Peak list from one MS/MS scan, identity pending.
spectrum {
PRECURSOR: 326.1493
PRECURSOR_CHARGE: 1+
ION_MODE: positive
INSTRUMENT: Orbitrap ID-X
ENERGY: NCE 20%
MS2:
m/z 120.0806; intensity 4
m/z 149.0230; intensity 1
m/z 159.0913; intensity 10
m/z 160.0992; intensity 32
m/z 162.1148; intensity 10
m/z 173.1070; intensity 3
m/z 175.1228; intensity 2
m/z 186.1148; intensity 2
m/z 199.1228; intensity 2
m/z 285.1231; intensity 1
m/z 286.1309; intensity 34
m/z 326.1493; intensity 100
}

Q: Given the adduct [M+H]+, what is the neutral mass? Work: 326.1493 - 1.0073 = 325.1420 Da.
Mass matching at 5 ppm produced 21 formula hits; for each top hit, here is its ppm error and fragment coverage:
C16H21F2N3S -1.2 ppm, 100%
C18H19N3O3 -1.9 ppm, 100%
C9H21FN7O3P -2.2 ppm, 99%
C10H21ClFN7O2 -2.8 ppm, 85%
C11H19N9OS -4.0 ppm, 95%
Tied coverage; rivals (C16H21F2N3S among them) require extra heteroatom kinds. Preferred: C18H19N3O3, -1.9 ppm, RDBE 11.
Going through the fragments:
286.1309 C16H18N2O3+, loss of C2H2N
162.1148 C10H14N2+, loss of C8H6NO3
160.0992 C10H12N2+, loss of C8H8NO3
159.0913 C10H11N2+, loss of C8H9NO3
120.0806 C8H10N+, loss of C10H10N2O3
Substructure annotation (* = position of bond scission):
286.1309 *Oc1coc(CN2CCN(c3ccccc3)CC2)cc1=O
162.1148 *N1CCN(c2ccccc2)CC1
160.0992 *N1CCN(c2ccccc2)CC1
159.0913 *N1CCN(c2ccccc2)CC1
The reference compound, N#CCOc1coc(CN2CCN(c3ccccc3)CC2)cc1=O, has the formula C18H19N3O3.
